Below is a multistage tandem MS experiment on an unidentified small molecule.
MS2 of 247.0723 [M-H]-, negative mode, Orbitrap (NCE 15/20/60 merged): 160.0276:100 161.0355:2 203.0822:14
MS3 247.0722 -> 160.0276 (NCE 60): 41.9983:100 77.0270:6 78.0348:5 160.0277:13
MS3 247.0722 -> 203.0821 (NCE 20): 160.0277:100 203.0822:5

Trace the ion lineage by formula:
C12H11N2O4- -(C4H7O2)-> C8H4N2O2-
C12H11N2O4- -(CO2)-> C11H11N2O2-
1. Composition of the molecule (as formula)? C12H12N2O4
2. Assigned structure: CC(C)C(C(=O)O)N1C(=O)c2ccncc2C1=O
